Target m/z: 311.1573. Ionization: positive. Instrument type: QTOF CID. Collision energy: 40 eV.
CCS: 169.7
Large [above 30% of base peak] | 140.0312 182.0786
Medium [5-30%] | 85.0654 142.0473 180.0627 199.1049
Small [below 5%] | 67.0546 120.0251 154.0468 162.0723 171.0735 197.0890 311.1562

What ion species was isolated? [M+H]+
Exact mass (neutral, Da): 310.1493
Ion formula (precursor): C16H21F2N2O2+
What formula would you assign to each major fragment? 182.0786 C10H10F2N+, 142.0473 C7H6F2N+, 140.0312 C7H4F2N+
Fragment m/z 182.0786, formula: C10H10F2N+
For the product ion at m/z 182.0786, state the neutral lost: C6H11NO2
So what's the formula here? C16H20F2N2O2
Ring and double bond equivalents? 7
Notes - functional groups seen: amide, aniline nitrogen, benzene ring, pyrrolidine, aryl fluoride
Structure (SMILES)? O=C(NC1CCN(c2c(F)cccc2F)C1)C1CCOCC1
